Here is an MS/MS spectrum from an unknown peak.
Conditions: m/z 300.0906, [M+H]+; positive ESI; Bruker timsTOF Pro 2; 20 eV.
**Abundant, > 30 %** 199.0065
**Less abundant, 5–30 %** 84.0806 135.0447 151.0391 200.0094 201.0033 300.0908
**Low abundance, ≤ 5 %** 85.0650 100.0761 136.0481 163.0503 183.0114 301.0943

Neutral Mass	299.0827
Precursor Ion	C13H18NO5S+
Fragments	199.0065 C8H7O4S+; 183.0114 C8H7O3S+; 135.0447 C8H7O2+; 84.0806 C5H10N+
Formula	C13H17NO5S
Rdbe	6
Groups	sulfonamide, benzene ring
Smiles	O=S(=O)(NCC1CCOC1)c1ccc2c(c1)OCCO2
Name	N-[(oxolan-3-yl)methyl]-2,3-dihydro-1,4-benzodioxine-6-sulfonamide
